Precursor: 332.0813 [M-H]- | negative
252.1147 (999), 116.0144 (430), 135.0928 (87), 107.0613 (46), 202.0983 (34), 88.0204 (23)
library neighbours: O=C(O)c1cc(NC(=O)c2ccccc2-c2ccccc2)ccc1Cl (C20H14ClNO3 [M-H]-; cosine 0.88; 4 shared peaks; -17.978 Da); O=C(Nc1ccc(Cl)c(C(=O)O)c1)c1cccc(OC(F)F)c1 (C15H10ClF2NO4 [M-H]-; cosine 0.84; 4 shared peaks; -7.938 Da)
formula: C16H16ClN3O3
rdbe: 10
smiles: Cc1ncc(C(=O)Nc2ccc(Cl)c(C(=O)O)c2)c(C(C)C)n1
name: 2-chloro-5-[2-methyl-4-(propan-2-yl)pyrimidine-5-amido]benzoic acid
instrument: Bruker timsTOF Pro 2
collision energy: 40 eV
ccs: 181.2
